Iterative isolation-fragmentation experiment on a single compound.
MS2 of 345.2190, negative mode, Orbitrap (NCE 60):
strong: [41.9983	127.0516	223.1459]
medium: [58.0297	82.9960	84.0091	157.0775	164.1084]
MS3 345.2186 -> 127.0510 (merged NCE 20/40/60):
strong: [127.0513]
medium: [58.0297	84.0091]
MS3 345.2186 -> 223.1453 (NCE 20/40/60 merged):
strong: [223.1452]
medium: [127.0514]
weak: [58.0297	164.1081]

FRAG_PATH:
C20H29N2O3- -(C15H22O)-> C5H7N2O2-
C20H29N2O3- -(C8H10O)-> C12H19N2O2-
Q: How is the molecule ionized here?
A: [M-H]-
Q: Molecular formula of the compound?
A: C20H30N2O3
Q: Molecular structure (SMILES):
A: O=C(NC1COCC1NC(=O)C1CCC=CCC1)C1CCC=CCC1
